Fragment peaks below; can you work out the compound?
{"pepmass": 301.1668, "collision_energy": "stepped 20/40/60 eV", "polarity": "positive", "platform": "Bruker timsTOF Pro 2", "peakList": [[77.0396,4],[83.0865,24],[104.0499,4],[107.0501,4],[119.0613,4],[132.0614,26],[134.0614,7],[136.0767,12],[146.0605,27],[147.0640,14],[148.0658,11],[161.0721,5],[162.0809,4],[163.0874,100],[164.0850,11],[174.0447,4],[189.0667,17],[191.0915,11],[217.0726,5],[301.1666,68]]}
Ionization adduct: [M+H]+. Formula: C16H20N4O2. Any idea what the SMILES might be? C=C(C)CC(C)C(=O)Nc1cn(-c2cccc(OC)c2)nn1.
